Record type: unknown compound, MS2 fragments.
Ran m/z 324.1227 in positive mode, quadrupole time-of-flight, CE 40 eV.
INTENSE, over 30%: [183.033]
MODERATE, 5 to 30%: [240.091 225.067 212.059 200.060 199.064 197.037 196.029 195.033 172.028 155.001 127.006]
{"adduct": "[M+H]+", "formula": "C14H18ClN5O2", "smiles": "CCNc1ncc(C(=O)NC(C)(C)c2noc(C)n2)cc1Cl"}
